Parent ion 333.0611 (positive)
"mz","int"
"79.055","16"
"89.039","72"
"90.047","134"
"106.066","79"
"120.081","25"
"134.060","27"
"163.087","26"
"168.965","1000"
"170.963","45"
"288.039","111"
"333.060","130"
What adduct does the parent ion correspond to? [M+H]+
Exact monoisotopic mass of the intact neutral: 332.0524
Chemical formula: C16H17BrN2O
Formula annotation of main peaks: 288.039 C15H15BrN+; 168.965 C7H6Br+; 106.066 C7H8N+; 90.047 C7H6+; 89.039 C7H5+
Annotated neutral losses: CH3NO (formamide (or NH3 + CO)) to 288.039
Which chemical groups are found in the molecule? amide; tertiary amine; benzene ring; aryl bromide
Compound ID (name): 2-{[(4-bromophenyl)methyl](methyl)amino}-2-phenylacetamide
Annotated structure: CN(Cc1ccc(Br)cc1)C(C(N)=O)c1ccccc1
Instrument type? Bruker timsTOF Pro 2
CE: stepped 20/40/60 eV
